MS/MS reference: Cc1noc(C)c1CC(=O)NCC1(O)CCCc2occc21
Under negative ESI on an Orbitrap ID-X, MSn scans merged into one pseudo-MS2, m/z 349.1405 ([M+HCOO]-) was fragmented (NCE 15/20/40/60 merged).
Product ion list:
peak 303.1348 / 999; peak 262.1081 / 241; peak 135.0451 / 450; peak 126.0560 / 419; peak 112.0404 / 373; peak 98.0611 / 298; peak 97.0294 / 166; peak 82.0297 / 163; peak 69.0344 / 514; peak 44.9977 / 677; peak 41.9983 / 844; peak 41.0031 / 190
